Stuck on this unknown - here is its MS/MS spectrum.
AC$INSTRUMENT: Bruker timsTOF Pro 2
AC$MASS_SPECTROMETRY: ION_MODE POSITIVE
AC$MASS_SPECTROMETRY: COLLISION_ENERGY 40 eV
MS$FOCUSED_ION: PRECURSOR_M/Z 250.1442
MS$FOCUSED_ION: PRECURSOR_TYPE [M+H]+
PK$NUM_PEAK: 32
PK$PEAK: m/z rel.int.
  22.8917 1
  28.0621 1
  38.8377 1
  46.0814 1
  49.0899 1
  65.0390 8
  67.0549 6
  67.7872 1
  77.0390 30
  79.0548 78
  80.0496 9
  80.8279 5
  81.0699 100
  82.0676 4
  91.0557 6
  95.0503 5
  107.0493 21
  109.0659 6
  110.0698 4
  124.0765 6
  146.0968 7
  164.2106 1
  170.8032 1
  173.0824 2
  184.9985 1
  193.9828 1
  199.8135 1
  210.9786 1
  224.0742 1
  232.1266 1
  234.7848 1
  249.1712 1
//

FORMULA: C14H19NO3
SMILES: C=C1CC(C)(C(=O)NC2CC2C2CC2C(=O)O)C1
